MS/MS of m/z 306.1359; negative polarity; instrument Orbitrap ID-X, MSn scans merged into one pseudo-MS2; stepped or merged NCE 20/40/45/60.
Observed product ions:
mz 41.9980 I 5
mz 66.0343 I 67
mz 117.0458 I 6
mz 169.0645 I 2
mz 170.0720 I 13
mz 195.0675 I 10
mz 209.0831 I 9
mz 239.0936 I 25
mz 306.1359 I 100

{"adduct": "[M-H]-", "neutral_mass": "307.1433", "fragments": "239.0936 C13H11N4O-; 170.0720 C10H8N3-; 66.0343 C4H4N-", "diagnostic_ions": "41.9980 = cyanate", "formula": "C17H17N5O", "rdbe": "12", "smiles": "O=C(NCCn1cccc1)c1cccc(Nc2ncccn2)c1"}
